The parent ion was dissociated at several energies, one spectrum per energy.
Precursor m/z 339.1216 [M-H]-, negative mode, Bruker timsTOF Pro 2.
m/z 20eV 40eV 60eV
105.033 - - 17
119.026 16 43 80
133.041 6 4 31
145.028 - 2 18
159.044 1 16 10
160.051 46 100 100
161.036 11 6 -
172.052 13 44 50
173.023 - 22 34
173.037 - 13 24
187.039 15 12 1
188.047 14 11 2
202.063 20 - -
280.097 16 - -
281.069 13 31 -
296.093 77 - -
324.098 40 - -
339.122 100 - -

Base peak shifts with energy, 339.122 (C16H15N6O3-) first, then 160.051 (C8H6N3O-) at the top of the ramp.
Formula: C16H16N6O3
Smiles: COc1ccc(NC(=O)c2cccnc2OC)cc1-n1nnnc1C
